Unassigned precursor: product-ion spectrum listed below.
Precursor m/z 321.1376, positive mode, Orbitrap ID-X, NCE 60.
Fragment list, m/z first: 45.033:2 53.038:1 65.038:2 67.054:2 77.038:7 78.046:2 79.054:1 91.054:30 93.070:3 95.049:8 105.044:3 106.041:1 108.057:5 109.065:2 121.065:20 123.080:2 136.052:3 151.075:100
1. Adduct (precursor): [M+H]+
2. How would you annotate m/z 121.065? C8H9O+
3. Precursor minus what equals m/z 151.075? C6H10N4S
4. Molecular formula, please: C15H20N4O2S
5. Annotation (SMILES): COc1cc(CN2CCN(c3cnsn3)CC2)cc(OC)c1
